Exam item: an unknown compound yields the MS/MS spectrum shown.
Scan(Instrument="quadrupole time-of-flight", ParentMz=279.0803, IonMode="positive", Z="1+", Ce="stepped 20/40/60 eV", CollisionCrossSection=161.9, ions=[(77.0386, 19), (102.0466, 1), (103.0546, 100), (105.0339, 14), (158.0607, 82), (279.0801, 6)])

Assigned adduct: [M+H]+. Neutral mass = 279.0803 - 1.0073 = 278.0730 Da.
formula_candidates=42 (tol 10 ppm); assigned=C13H14N2O3S; error=+1.8 ppm; rdbe=8
Top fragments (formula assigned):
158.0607 C10H8NO+, loss of C3H7NO2S
77.0386 C6H5+, loss of C7H10N2O3S; phenyl
Substructure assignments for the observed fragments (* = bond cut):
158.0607 *Cc1ncc(-c2ccccc2)o1
77.0386 *c1ccccc1
What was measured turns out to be O=S1(=O)CCCN1Cc1ncc(-c2ccccc2)o1, i.e. C13H14N2O3S.
